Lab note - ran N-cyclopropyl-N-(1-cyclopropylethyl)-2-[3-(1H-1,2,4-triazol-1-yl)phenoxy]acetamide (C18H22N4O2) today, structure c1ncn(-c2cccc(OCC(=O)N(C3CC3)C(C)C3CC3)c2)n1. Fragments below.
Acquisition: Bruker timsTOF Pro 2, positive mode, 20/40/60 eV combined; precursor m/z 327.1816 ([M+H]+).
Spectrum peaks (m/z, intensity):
79.042  8 <C5H5N+>
106.053  3
117.045  3
133.064  10 <C9H9O+>
145.064  5
146.071  4 <C8H8N3+>
147.056  5
161.059  15
162.067  22 <C8H8N3O+>
174.067  20 <C9H8N3O+>
259.119  11 <C13H15N4O2+>
327.182  100 <C18H23N4O2+>
